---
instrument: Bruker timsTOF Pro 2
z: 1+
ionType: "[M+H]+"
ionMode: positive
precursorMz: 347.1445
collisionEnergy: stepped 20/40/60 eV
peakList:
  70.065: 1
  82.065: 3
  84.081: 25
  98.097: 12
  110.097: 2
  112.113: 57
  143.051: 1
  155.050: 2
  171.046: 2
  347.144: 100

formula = C15H23FN2O4S
smiles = CCN1CCCC1CNS(=O)(=O)c1cc(OC)c(OC)cc1F
